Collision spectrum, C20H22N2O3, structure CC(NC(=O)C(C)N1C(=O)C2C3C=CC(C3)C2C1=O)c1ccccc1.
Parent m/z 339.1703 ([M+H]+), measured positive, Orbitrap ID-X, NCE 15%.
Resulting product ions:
235.1076[100] C12H15N2O3+; 218.0811[84] C12H12NO3+; 105.0696[61] C8H9+; 339.1698[26] C20H23N2O3+; 190.0861[22] C11H12NO2+; 169.0607[11] C7H9N2O3+; 273.1235[6] C15H17N2O3+
